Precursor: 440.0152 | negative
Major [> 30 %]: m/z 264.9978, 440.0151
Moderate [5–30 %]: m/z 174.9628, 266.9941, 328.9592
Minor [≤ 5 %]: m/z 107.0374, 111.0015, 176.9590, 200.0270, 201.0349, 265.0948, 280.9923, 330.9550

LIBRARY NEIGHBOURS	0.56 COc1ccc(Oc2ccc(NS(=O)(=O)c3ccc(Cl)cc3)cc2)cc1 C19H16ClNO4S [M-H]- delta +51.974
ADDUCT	[M-H]-
NEUTRAL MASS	441.0220
FORMULA	C17H16ClN3O5S2
FRAGMENTS	174.9628 C6H4ClO2S-
SMILES	Cc1noc(NS(=O)(=O)c2ccc(NS(=O)(=O)c3ccc(Cl)cc3)cc2)c1C
INSTRUMENT	Bruker timsTOF Pro 2
COLLISION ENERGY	stepped 20/40/60 eV
CCS	192.4
